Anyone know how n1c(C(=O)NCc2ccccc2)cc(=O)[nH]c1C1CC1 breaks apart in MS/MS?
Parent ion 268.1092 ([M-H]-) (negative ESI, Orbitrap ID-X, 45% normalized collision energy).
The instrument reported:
"m/z","Height"
"268.109","3"
"135.056","84"
"133.040","3"
"67.030","5"
"66.034","100"
"41.998","5"
